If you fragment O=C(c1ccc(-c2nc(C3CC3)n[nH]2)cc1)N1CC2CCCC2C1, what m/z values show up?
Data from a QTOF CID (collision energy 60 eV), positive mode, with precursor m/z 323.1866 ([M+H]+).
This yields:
184.088:999[C11H10N3+] 117.045:455 90.034:429[C6H4N+] 212.083:341[C12H10N3O+] 95.086:243[C7H11+] 67.054:146[C5H7+] 157.075:145 130.065:131[C9H8N+] 154.066:120[C11H8N+] 128.063:118 93.070:102[C7H9+] 169.064:93[C12H9O+] 156.056:89[C9H6N3+] 140.050:88 77.039:75[C6H5+] 104.050:72[C7H6N+] 142.054:71[C9H6N2+] 144.058:68
